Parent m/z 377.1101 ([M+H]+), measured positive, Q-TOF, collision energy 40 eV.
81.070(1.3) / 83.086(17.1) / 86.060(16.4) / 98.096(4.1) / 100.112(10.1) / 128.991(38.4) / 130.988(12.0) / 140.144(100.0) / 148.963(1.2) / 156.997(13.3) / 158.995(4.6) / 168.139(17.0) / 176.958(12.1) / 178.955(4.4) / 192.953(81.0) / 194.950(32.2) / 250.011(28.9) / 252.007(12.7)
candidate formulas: C16H19ClF6O (-0.1 ppm), C16H22ClFN2O3S (+1.2 ppm), C11H22F2N4O4S2 (-5.9 ppm); 143 CHNOPSFCl formulas within 10 ppm
formula: C16H22ClFN2O3S
groups: amide, sulfonamide, benzene ring, aryl fluoride, aryl chloride
smiles: CC(C)(NS(=O)(=O)c1ccc(F)c(Cl)c1)C(=O)NCC1CCCC1
